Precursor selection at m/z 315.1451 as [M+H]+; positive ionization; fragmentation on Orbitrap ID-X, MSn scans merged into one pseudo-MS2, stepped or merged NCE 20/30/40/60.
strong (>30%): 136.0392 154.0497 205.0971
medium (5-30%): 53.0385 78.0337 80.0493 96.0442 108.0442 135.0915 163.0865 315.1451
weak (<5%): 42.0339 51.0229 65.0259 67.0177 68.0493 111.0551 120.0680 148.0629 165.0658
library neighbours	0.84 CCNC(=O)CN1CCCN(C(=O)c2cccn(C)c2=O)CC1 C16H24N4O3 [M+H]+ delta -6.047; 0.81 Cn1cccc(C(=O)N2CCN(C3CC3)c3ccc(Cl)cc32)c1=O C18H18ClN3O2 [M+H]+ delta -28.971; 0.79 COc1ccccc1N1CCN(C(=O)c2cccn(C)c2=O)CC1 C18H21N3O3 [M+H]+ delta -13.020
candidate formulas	C16H18N4O3 (-0.2 ppm), C13H22ClF3N2O (+1.7 ppm), C9H18N10OS (-2.4 ppm), C10H24Cl2N6O (-3.3 ppm), C11H18F4N4O2 (+3.9 ppm); 21 CHNOPSFCl formulas within 5 ppm
formula	C16H18N4O3
fragments	205.0971 C11H13N2O2+; 163.0865 C9H11N2O+; 136.0392 C7H6NO2+; 108.0442 C6H6NO+; 53.0385 C4H5+
groups	amide, pyridine, pyrrolidine
smiles	Cc1ccc(OC2CCN(C(=O)c3cccn(C)c3=O)C2)nn1
